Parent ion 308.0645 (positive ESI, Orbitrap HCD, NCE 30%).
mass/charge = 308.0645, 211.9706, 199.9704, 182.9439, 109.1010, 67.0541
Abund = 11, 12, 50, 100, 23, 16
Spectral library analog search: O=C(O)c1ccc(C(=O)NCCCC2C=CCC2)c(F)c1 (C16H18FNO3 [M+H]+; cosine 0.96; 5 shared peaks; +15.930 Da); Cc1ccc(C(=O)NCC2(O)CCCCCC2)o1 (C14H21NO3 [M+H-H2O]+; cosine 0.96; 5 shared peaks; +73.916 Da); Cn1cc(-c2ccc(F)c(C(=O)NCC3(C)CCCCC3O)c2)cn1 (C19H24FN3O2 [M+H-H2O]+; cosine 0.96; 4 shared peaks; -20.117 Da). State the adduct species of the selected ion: [M+H]+. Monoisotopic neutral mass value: 307.0572. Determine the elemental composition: C15H18BrNO. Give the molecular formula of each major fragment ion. 211.9706 C8H7BrNO+, 199.9704 C7H7BrNO+, 182.9439 C7H4BrO+, 109.1010 C8H13+, 67.0541 C5H7+. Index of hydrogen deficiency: 7. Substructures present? amide, benzene ring, aryl bromide. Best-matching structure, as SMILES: O=C(NCCC1=CCCCC1)c1ccccc1Br.
